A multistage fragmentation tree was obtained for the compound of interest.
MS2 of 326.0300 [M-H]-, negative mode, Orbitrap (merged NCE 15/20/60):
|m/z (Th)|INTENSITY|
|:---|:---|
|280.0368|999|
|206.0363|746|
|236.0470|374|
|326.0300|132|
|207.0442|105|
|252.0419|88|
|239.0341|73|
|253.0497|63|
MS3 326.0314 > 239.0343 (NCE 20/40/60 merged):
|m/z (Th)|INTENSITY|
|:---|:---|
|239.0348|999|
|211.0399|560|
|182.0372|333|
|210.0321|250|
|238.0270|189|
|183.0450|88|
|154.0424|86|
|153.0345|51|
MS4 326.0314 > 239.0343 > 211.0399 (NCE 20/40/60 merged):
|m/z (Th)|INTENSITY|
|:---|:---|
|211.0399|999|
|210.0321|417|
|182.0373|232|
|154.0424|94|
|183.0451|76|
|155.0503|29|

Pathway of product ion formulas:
C16H8NO7- -(C2HNO3)-> C14H7O4- -(CO)-> C13H7O3-
- Formula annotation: C16H9NO7
- Canonical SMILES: O=C(O)c1cc2c(c3c1c([N+](=O)[O-])cc1ccc(O)cc13)OCO2
- Best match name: Aristolochic acid C
- Typical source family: Aristolochiaceae
